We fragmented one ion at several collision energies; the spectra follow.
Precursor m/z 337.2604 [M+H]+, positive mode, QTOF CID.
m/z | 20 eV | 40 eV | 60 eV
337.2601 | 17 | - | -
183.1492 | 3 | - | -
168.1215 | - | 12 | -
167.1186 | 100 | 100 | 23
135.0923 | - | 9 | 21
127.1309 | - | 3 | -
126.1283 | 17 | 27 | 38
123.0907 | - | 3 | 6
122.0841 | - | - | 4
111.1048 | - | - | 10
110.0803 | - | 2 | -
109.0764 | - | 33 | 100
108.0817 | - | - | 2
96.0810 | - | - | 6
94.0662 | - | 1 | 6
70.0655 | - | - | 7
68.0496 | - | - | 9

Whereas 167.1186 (C9H15N2O+) is the most intense fragment under gentle conditions, 109.0764 (C6H9N2+) prevails under harsh ones.
1. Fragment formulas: 167.1186 C9H15N2O+, 135.0923 C8H11N2+, 126.1283 C8H16N+, 109.0764 C6H9N2+
2. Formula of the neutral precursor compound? C18H32N4O2
3. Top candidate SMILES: COCCn1nc(C)c(CNC(=O)C(C(C)C)N2CCCC2)c1C
